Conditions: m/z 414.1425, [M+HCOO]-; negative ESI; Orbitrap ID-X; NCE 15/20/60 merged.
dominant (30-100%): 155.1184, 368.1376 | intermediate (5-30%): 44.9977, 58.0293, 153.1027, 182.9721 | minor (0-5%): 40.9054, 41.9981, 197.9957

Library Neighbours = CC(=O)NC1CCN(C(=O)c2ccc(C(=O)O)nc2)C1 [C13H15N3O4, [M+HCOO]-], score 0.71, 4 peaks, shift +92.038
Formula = C17H24ClN3O4
Fragments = 368.1376 C17H23ClN3O4-; 155.1184 C8H15N2O-; 58.0293 C2H4NO-
Diagnostic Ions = 41.9981 = cyanate
Smiles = COc1cc(NC(=O)N2CCCC(CNC(C)=O)C2)c(OC)cc1Cl
